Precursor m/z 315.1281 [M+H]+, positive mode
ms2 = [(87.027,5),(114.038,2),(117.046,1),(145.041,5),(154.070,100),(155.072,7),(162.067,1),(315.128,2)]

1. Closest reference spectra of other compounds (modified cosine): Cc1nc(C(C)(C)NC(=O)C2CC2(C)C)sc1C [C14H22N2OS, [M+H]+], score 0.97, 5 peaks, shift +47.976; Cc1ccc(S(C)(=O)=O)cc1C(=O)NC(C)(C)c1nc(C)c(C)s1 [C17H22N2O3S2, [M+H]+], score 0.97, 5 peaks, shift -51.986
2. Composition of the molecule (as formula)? C16H18N4OS
3. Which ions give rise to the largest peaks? 154.070 C8H12NS+, 145.041 C8H5N2O+
4. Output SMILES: c1n[nH]c2c(C(=O)NC(C)(C)c3nc(C)c(C)s3)cccc12
5. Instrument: Bruker timsTOF Pro 2
6. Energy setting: stepped 20/40/60 eV
7. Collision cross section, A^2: 174.7
